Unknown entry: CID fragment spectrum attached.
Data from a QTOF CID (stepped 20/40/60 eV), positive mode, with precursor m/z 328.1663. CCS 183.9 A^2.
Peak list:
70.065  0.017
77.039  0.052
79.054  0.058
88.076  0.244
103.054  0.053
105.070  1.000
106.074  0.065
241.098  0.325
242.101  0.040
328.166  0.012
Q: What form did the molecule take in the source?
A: [M+H]+
Q: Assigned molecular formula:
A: C18H21N3O3
Q: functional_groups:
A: alcohol; urea; benzene ring; pyridine; pyrrolidine
Q: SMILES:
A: Cc1ccc(Cn2cccc(NC(=O)N3CCC(O)C3)c2=O)cc1
Q: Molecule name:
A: (3S)-3-hydroxy-N-{1-[(4-methylphenyl)methyl]-2-oxo-1,2-dihydropyridin-3-yl}pyrrolidine-1-carboxamide
